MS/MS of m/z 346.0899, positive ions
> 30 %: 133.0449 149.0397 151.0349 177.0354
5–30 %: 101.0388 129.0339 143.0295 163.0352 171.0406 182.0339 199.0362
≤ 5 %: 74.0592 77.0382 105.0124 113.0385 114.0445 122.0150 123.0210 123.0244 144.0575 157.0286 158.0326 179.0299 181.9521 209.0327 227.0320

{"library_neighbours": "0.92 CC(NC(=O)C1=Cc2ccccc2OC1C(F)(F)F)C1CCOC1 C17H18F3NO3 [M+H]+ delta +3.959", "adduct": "[M+H]+", "candidate_formulas": "C15H14F3NO5 (+0.6 ppm), C13H12ClN9O (-7.9 ppm), C16H13F2N5S (-9.7 ppm); 91 CHNOPSFCl formulas within 10 ppm", "formula": "C15H14F3NO5", "fragments": "199.0362 C10H6F3O+, 182.0339 C10H5F3+, 163.0352 C10H5F2+, 151.0349 C9H5F2+, 101.0388 C8H5+", "rdbe": "8", "smiles": "COC(=O)C(CO)NC(=O)C1=Cc2ccccc2OC1C(F)(F)F", "instrument": "Bruker timsTOF Pro 2", "collision_energy": "60 eV", "ccs": "171.0"}
